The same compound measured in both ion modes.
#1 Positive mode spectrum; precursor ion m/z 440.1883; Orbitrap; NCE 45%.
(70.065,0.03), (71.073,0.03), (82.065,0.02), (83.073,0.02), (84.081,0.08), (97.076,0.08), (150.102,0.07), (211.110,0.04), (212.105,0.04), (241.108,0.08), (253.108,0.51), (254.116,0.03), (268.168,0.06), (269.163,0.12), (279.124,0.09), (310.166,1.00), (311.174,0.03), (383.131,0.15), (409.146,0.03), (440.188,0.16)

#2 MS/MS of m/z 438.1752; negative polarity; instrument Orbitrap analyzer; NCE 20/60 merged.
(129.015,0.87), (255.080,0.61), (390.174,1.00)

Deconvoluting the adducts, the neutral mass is 439.1810 from 440.1883 as [M+H]+; 439.1825 from 438.1752 as [M-H]-.
formula: C23H23F2N5O2
fragments: from the [M+H]+ precursor, 383.131 C20H17F2N4O2+; 310.166 C17H20N5O+; 279.124 C16H15N4O+; 253.108 C14H13N4O+; 84.081 C5H10N+
smiles: CN1CCN(c2ccc(-c3cccc(NC(=O)COc4ccc(F)cc4F)c3)nn2)CC1
